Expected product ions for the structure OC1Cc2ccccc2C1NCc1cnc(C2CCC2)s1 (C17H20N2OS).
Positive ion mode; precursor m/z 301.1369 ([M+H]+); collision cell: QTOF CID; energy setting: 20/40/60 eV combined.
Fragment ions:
INTENSE, > 30 %: 152.054,124.022
MODERATE, 5–30 %: 135.027,133.066,118.066,119.074,169.080,91.055,97.011,105.070,125.043,141.049
FAINT, ≤ 5 %: 112.023,301.138,77.039,70.996
CCS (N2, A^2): 175.4
